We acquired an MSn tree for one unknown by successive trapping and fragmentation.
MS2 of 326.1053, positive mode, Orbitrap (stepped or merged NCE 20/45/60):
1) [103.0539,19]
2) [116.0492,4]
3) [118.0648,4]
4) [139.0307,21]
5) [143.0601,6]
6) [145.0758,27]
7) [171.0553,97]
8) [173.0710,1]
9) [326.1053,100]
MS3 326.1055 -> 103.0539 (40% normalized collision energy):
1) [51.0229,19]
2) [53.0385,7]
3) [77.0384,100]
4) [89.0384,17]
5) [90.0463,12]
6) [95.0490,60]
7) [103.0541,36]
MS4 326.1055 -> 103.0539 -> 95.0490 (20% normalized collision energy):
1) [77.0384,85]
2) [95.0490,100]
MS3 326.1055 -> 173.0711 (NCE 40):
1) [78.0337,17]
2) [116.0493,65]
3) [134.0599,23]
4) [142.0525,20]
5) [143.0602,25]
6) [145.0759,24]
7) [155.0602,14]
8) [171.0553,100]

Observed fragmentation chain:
C18H17ClN3O+ -(C10H10ClN3O)-> C8H7+
C18H17ClN3O+ -(C8H8ClN)-> C10H9N2O+
adduct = [M+H]+
formula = C18H16ClN3O
smiles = O=C(NCCc1ccc(Cl)cc1)c1cccn1-c1cccnc1
name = N-[2-(4-CHLOROPHENYL)ETHYL]-1-(PYRIDIN-3-YL)-1H-PYRROLE-2-CARBOXAMIDE
